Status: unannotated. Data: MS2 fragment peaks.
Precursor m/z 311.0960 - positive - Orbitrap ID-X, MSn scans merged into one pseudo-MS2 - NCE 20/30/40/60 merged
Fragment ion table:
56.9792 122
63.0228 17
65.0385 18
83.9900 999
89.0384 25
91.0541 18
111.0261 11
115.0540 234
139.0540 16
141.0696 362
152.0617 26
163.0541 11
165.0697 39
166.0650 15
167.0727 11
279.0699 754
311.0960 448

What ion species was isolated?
[M+H]+
Q: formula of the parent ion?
C16H15N4OS+
What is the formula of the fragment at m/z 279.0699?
C15H11N4S+
Write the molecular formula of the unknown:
C16H14N4OS
Ring/double-bond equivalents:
12
Which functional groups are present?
methoxy; benzene ring
In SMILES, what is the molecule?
COCc1nnc2sc(Cc3cccc4ccccc34)nn12
